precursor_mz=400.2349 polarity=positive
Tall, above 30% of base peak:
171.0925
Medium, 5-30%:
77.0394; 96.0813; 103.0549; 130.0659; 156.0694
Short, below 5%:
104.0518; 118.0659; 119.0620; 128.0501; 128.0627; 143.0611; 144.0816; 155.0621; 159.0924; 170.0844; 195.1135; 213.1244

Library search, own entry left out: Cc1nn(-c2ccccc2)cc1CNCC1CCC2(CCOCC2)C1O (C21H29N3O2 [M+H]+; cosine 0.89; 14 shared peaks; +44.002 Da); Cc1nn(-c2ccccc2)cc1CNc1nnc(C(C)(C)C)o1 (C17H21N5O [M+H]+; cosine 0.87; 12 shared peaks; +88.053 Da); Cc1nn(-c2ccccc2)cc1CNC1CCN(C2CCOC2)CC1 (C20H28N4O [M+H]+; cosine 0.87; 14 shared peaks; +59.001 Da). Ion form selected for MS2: [M+H]+. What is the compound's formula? C21H29N5O3. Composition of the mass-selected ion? C21H30N5O3+. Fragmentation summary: 171.0925 C11H11N2+, 156.0694 C10H8N2+, 96.0813 C6H10N+. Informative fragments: 77.0394 = phenyl. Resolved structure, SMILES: Cc1nn(-c2ccccc2)cc1CNC(=O)N1CCCC(O)(CC(=O)N(C)C)C1. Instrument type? Bruker timsTOF Pro 2. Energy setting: 60 eV. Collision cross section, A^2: 190.8.
